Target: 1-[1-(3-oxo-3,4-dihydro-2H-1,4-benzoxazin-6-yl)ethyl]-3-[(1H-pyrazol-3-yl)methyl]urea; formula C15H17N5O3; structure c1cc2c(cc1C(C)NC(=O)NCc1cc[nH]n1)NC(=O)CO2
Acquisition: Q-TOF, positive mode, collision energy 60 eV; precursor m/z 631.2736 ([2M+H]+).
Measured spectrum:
strong (>30%): 98.0714 [C4H8N3+] 176.0712 [C10H10NO2+]
medium (5-30%): 81.0445 [C4H5N2+]
weak (<5%): 148.0755 [C9H10NO+]
CCS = 219.8
